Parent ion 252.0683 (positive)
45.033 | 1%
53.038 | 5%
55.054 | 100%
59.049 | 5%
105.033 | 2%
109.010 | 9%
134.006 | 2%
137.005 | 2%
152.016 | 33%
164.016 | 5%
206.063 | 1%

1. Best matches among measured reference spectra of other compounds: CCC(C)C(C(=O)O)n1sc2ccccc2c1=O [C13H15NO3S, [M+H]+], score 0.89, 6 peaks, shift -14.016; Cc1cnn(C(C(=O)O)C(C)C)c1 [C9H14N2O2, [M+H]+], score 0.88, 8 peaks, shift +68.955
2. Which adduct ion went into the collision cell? [M+H]+
3. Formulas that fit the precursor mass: C13H6FN5 (+1.2 ppm), C10H15F2NS2 (-1.5 ppm), C12H13NO3S (-2.4 ppm); 9 CHNOPSFCl formulas within 5 ppm
4. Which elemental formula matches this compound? C12H13NO3S
5. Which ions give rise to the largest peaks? 164.016 C8H6NOS+, 152.016 C7H6NOS+, 59.049 C3H7O+, 55.054 C4H7+, 53.038 C4H5+
6. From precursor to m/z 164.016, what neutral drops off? C4H8O2
7. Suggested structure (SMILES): O=C(O)C(C(C)C)n1sc2ccccc2c1=O
8. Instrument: Orbitrap ID-X
9. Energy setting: NCE 60%
